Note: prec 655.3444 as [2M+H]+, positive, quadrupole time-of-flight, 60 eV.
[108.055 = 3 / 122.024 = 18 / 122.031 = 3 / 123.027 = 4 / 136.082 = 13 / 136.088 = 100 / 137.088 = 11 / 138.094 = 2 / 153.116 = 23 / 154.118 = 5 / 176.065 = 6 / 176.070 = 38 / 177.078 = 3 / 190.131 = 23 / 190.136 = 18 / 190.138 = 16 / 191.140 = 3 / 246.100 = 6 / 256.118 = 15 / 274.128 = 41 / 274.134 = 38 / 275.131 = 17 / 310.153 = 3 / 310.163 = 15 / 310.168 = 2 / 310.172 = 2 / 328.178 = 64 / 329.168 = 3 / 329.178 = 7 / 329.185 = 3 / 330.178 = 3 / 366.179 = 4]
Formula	C17H21N5O2
Fragments	328.178 C17H22N5O2+; 274.128 C13H16N5O2+; 176.070 C10H10NO2+; 136.088 C7H10N3+; 122.024 C6H4NO2+
Smiles	O=C(NCCc1nnc2n1CCC2)c1ccc(OCC2CC2)nc1
